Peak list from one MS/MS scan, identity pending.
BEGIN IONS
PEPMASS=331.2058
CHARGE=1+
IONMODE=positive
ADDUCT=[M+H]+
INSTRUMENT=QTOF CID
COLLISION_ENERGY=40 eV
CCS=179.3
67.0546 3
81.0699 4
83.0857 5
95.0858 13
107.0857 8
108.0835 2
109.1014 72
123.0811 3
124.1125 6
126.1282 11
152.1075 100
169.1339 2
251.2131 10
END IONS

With [M+H]+ as the ion type, we get M = 331.2058 - 1.0073 = 330.1985.
Mass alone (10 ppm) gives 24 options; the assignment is C16H30N2O3S, error +2.5 ppm, RDBE 3.
Observed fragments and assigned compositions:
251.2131 C15H27N2O+, loss of CH4O2S
152.1075 C9H14NO+, loss of C7H17NO2S
126.1282 C8H16N+, loss of C8H15NO3S
109.1014 C8H13+, loss of C8H18N2O3S
95.0858 C7H11+, loss of C9H20N2O3S
Fragment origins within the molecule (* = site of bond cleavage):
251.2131 *C(CC)(CC)CNC(=O)N1CC2CCCCC2C1
152.1075 *C(=O)N1CC2CCCCC2C1
126.1282 *N1CC2CCCCC2C1
109.1014 *CC1CCCCC1C*
The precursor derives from N-(2-ethyl-2-methanesulfonylbutyl)-octahydro-1H-isoindole-2-carboxamide (C16H30N2O3S), SMILES CCC(CC)(CNC(=O)N1CC2CCCCC2C1)S(C)(=O)=O.
